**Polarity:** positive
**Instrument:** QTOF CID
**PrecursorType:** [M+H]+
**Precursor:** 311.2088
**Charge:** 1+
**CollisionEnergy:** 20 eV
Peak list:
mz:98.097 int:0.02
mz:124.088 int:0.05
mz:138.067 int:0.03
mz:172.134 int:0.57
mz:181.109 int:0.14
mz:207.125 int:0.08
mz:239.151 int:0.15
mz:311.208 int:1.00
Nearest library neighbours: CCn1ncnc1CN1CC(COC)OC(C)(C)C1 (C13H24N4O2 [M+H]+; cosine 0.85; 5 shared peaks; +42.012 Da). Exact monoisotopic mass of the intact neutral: 310.2005. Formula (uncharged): C15H26N4O3. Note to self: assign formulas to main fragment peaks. 239.151 C11H19N4O2+; 207.125 C10H15N4O+; 181.109 C8H13N4O+; 172.134 C9H18NO2+; 124.088 C6H10N3+. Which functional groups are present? amide, methoxy, tertiary amine, morpholine, pyrazole. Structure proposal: COCC1CN(CC(=O)Nc2cc(C)nn2C)CC(C)(C)O1.
